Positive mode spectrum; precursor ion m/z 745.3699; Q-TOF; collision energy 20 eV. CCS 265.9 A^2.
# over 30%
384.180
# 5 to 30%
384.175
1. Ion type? [2M+Na]+
2. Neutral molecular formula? C21H23N5O
3. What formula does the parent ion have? C42H46N10NaO2+
4. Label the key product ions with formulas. 384.180 C21H23N5NaO+
